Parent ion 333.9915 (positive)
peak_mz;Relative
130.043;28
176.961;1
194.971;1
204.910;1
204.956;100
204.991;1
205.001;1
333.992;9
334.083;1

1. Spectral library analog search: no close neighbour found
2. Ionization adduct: [M+H]+
3. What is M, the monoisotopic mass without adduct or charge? 332.9846
4. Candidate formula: C9H11N5OS4
5. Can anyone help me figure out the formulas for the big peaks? 204.956 C5H5N2OS3+; 130.043 C4H8N3S+
6. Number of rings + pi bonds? 7
7. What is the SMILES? CCc1nnc(NC(=O)CSc2nc(SC)ns2)s1
8. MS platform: Orbitrap ID-X
9. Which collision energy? NCE 15
